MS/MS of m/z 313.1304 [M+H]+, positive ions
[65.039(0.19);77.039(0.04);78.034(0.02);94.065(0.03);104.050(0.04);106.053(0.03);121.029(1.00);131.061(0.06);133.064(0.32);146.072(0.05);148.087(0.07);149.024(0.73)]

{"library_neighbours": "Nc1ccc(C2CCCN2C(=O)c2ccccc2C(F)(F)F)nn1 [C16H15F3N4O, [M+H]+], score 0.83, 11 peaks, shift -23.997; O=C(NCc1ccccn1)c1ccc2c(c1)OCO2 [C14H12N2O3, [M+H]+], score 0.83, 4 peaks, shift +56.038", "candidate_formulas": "C11H19F3N4OS (-0.1 ppm), C15H24Cl2F2 (+2.6 ppm), C16H16N4O3 (+2.8 ppm), C13H17F5N2O (-9.5 ppm); 41 CHNOPSFCl formulas within 10 ppm", "formula": "C16H16N4O3", "fragments": "149.024 C8H5O3+, 148.087 C8H10N3+, 146.072 C8H8N3+, 131.061 C8H7N2+, 121.029 C7H5O2+, 104.050 C7H6N+, 77.039 C6H5+, 65.039 C5H5+", "rdbe": "11", "smiles": "Nc1ccc(C2CCCN2C(=O)c2ccc3c(c2)OCO3)nn1", "name": "6-[1-(1,3-dioxaindane-5-carbonyl)pyrrolidin-2-yl]pyridazin-3-amine", "instrument": "Bruker timsTOF Pro 2", "collision_energy": "60 eV", "ccs": "174.3"}
